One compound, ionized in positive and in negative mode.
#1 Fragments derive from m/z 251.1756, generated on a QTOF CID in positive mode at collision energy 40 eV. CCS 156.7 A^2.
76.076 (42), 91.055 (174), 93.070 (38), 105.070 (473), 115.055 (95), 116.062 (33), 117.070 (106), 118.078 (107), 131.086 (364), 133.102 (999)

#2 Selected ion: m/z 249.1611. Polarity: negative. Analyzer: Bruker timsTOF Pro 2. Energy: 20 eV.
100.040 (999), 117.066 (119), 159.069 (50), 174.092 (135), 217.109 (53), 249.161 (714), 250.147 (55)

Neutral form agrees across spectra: 250.1683 from 251.1756 as [M+H]+; 250.1684 from 249.1611 as [M-H]-.
formula	C14H22N2O2
fragments	from the [M+H]+ precursor, 133.102 C10H13+, 131.086 C10H11+, 118.078 C9H10+, 105.070 C8H9+, 91.055 C7H7+
smiles	Cc1cccc(C)c1C(C)NC(=O)NCC(C)O
